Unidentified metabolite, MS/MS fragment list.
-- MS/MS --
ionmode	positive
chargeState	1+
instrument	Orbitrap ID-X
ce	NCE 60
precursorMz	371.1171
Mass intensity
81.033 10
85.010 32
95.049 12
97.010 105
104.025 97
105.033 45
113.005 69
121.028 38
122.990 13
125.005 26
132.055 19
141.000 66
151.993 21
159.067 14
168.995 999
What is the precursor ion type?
[M+H]+
Theoretical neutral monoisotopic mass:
370.1100
Any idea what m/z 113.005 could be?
C5H5OS+
Precursor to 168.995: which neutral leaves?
C11H14N4
What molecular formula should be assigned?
C18H18N4O3S
Top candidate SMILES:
CC(C)S(=O)(=O)c1ccccc1C(=O)Nc1cccc(-c2ncn[nH]2)c1
Identified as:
2-(propane-2-sulfonyl)-N-[3-(4H-1,2,4-triazol-3-yl)phenyl]benzamide
